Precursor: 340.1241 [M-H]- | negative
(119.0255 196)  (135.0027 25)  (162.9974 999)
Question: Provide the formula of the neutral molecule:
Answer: C17H19N5OS
Question: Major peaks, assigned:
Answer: 162.9974 C7H3N2OS-
Question: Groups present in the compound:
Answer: methoxy; thioether; benzene ring; imidazole
Question: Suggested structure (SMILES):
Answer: COc1ccc2nc(SCc3nnc(C4CC4)n3C3CC3)[nH]c2c1
Question: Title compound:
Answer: 2-{[(4,5-dicyclopropyl-4H-1,2,4-triazol-3-yl)methyl]sulfanyl}-6-methoxy-1H-1,3-benzodiazole
Question: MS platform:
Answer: Bruker timsTOF Pro 2
Question: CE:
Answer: 60 eV
Question: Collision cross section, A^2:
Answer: 184.5
